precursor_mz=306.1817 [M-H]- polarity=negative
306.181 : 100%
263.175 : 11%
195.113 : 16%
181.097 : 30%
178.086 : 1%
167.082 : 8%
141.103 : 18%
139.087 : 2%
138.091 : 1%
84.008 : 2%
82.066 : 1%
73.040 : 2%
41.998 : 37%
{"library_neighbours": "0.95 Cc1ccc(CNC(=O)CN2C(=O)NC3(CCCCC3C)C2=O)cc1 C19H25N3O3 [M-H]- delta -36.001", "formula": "C16H25N3O3", "fragments": "263.175 C15H23N2O2-; 195.113 C10H15N2O2-; 181.097 C9H13N2O2-; 167.082 C8H11N2O2-; 141.103 C7H13N2O-; 41.998 CNO-", "class": "Organic acids and derivatives > Carboxylic acids and derivatives > Amino acids, peptides, and analogues", "smiles": "CC1CCCCC12NC(=O)N(CC(=O)NC1CCCC1)C2=O", "instrument": "Orbitrap ID-X, MSn scans merged into one pseudo-MS2", "collision_energy": "stepped or merged NCE 20/40/45/60"}
